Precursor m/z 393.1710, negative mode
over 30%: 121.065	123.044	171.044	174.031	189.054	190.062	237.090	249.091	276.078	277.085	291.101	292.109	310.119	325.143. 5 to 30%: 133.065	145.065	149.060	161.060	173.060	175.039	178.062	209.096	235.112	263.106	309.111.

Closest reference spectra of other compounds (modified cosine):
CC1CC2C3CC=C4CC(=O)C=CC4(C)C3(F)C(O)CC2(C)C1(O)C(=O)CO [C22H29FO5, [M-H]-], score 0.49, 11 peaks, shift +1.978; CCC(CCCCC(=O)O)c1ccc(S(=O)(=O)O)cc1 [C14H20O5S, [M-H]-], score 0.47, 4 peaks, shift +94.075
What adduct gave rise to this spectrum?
[M-H]-
Computed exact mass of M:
394.1792
Formulas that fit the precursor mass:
C17H32ClN2O4P (-1.4 ppm), C11H27N10O2PS (+1.5 ppm), C21H27FO6 (-2.3 ppm), C16H30N2O7S (+2.3 ppm); 50 CHNOPSFCl formulas within 5 ppm
Molecular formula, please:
C21H27FO6
Which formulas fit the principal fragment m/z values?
325.143 C20H21O4-; 310.119 C19H18O4-; 121.065 C8H9O-
Double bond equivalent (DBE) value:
8
Which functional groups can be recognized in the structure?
ketone, alcohol, steroid-type tetracycle
Resolved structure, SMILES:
CC12C=CC(=O)C=C1CCC1C3CC(O)C(O)(C(=O)CO)C3(C)CC(O)C12F
Known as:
triamcinolone
MS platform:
Orbitrap ID-X
Collision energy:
NCE 60%
